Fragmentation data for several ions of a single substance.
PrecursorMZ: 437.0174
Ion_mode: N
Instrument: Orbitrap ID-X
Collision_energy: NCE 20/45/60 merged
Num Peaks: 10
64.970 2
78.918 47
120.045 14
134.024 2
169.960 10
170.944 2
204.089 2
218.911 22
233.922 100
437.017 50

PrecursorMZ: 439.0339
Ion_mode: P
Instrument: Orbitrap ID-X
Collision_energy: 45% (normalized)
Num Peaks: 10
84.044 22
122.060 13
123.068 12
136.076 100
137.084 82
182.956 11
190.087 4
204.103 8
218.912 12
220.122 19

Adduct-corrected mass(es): 438.0247 from 437.0174 as [M-H]-, 438.0266 from 439.0339 as [M+H]+.
{"formula": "C18H19BrN2O4S", "fragments": "from the [M+H]+ precursor, 220.122 C12H16N2O2+; 137.084 C8H11NO+; 136.076 C8H10NO+; 122.060 C7H8NO+; 84.044 C4H6NO+", "smiles": "COc1ccc(N2CC(CNS(=O)(=O)c3ccc(Br)cc3)CC2=O)cc1"}
